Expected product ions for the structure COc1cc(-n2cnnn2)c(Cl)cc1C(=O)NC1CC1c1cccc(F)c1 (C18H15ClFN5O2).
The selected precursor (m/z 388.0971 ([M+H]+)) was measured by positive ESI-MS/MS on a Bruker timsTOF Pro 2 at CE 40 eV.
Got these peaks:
strong (>30%): 168.010 175.051 179.002 183.031 184.017 193.988 209.012
medium (5-30%): 109.044 133.045 135.062 148.061
